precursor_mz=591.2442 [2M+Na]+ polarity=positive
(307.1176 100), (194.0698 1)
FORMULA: C15H16N4O2
SMILES: c1(C(=O)N2CC3CC2(C(N)=O)C3)nn(C)c2ccccc12
NAME: 2-(1-methyl-1H-indazole-3-carbonyl)-2-azabicyclo[2.1.1]hexane-1-carboxamide
INSTRUMENT: Bruker timsTOF Pro 2
COLLISION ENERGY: 60 eV
CCS: 231.7
